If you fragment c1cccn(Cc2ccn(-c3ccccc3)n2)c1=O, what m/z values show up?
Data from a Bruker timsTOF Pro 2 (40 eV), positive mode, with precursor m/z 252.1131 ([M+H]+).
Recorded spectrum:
mz[157.077]=1.00 C10H9N2+
mz[156.069]=0.06 C10H8N2+
mz[130.066]=0.33
mz[128.050]=0.04 C9H6N+
mz[117.058]=0.18
mz[116.050]=0.13
mz[104.050]=0.03
mz[103.055]=0.05
mz[77.039]=0.07 C6H5+
